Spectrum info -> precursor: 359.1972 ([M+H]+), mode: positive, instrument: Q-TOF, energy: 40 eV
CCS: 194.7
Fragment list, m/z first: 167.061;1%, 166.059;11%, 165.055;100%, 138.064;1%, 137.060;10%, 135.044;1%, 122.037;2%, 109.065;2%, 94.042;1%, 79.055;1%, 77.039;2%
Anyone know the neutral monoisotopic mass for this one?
358.1893
Identify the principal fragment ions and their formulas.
165.055 C9H9O3+; 137.060 C8H9O2+
Composition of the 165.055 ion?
C9H9O3+
Which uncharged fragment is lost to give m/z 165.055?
C11H18N2O
What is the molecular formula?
C20H26N2O4
Putative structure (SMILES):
O(C)c1cc(C(=O)NCC(c2ccc(OC)cc2)N(C)C)ccc1OC
